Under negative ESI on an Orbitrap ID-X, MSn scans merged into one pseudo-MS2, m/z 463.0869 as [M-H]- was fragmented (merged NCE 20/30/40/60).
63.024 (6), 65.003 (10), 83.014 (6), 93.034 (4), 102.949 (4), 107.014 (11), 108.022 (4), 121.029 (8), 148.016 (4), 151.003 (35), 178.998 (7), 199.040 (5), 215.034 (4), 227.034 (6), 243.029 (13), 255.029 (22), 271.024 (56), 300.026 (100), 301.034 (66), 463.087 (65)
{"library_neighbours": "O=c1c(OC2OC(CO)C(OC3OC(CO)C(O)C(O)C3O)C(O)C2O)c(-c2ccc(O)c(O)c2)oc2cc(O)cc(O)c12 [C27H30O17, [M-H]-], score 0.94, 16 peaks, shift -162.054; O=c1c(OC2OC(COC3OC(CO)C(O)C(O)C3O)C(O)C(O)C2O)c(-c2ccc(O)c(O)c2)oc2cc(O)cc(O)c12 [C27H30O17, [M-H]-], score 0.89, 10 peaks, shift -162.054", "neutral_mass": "464.0955", "formula": "C21H20O12", "precursor_ion": "C21H19O12-", "fragments": "301.034 C15H9O7-, 300.026 C15H8O7-, 271.024 C14H7O6-, 255.029 C14H7O5-, 151.003 C7H3O4-, 107.014 C6H3O2-, 65.003 C4HO-, 63.024 C5H3-", "class": "Phenylpropanoids and polyketides > Flavonoids > Flavonoid glycosides", "groups": "phenol; alcohol; glycoside; benzene ring", "smiles": "O=c1c(OC2OC(CO)C(O)C(O)C2O)c(-c2ccc(O)c(O)c2)oc2cc(O)cc(O)c12", "reported_from": "Hypericum perforatum, Malus pumila and 1008 more"}
